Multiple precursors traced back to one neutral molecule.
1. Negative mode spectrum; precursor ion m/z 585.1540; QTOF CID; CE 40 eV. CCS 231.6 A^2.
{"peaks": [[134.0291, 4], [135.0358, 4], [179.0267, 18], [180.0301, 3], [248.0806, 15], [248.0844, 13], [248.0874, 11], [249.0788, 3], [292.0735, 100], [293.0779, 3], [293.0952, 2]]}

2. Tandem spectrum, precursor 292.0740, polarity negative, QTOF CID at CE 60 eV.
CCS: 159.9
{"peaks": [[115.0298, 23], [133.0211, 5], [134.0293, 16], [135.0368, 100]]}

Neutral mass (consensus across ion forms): 293.0806 from 585.1540 as [2M-H]-; 293.0813 from 292.0740 as [M-H]-
Molecular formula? C13H12FN3O4
What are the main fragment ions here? from the [M-H]- precursor, 135.0368 C7H4FN2-; 134.0293 C7H3FN2-; 133.0211 C7H2FN2-; 115.0298 C7H3N2-
Please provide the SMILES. O=C(O)C1COCCN1C(=O)c1cc(F)cc2[nH]cnc12
